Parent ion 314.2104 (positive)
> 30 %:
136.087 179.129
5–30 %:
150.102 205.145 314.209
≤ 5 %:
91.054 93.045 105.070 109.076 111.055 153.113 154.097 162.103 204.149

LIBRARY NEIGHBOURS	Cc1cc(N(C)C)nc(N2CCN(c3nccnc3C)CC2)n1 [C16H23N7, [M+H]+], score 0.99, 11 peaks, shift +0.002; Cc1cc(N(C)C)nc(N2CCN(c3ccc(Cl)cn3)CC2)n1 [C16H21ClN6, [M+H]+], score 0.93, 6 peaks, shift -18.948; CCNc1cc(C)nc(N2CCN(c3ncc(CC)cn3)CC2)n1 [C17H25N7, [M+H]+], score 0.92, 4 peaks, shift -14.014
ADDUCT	[M+H]+
CANDIDATE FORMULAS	C10H25F2N7O2 (-2.1 ppm), C20H27NO2 (-3.4 ppm), C11H29FN5O2P (-3.7 ppm); 8 CHNOPSFCl formulas within 5 ppm
FORMULA	C20H27NO2
PRECURSOR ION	C20H28NO2+
FRAGMENTS	205.145 C13H19NO+, 179.129 C11H17NO+, 162.103 C11H14O+, 150.102 C10H14O+, 136.087 C9H12O+
DIAGNOSTIC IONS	91.054 = benzyl/tropylium
GROUPS	alcohol, aniline nitrogen, benzene ring
SMILES	CC(C)c1ccc(C)cc1OCC(O)CNc1ccc(C)cc1
INSTRUMENT	Orbitrap ID-X
COLLISION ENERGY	45% (normalized)
